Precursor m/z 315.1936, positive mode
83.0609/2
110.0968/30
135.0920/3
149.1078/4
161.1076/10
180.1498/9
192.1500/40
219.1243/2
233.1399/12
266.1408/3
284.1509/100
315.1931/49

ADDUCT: [M+H]+
FORMULA: C16H22N6O
PRECURSOR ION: C16H23N6O+
FRAGMENTS: 284.1509 C15H18N5O+; 192.1500 C11H18N3+; 110.0968 C7H12N+
SMILES: CN1CCCC(CNC(=O)c2cnccn2)C1c1ccnn1C
INSTRUMENT: Bruker timsTOF Pro 2
COLLISION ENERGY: 20 eV
CCS: 176.6
